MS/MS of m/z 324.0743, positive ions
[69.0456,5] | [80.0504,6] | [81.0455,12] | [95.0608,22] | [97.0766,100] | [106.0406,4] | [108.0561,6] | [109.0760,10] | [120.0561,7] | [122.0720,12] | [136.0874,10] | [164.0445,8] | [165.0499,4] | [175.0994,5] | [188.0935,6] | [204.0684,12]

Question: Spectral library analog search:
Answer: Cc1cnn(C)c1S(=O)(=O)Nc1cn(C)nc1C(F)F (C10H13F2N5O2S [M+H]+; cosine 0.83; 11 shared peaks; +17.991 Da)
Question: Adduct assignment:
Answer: [M+H]+
Question: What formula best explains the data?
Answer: C10H12F3N5O2S
Question: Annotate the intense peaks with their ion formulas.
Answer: 97.0766 C5H9N2+, 95.0608 C5H7N2+
Question: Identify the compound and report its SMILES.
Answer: Cc1cnn(C)c1S(=O)(=O)Nc1cn(C)nc1C(F)(F)F
Question: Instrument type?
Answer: Bruker timsTOF Pro 2
Question: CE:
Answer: 60 eV
Question: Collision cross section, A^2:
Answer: 160.1
